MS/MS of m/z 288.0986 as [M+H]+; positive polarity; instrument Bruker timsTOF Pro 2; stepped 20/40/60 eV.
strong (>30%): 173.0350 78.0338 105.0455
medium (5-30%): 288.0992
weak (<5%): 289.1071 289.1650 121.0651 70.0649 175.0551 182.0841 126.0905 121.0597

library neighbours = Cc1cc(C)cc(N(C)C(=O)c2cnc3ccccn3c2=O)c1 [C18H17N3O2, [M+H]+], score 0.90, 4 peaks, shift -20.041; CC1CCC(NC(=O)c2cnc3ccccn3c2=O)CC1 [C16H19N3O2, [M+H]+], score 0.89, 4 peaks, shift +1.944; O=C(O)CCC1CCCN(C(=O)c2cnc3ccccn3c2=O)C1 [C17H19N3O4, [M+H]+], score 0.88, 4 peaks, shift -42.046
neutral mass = 287.0906
formula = C14H13N3O4
fragments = 173.0350 C9H5N2O2+; 78.0338 C5H4N+
smiles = O=C(O)C1CCCN1C(=O)c1cnc2ccccn2c1=O
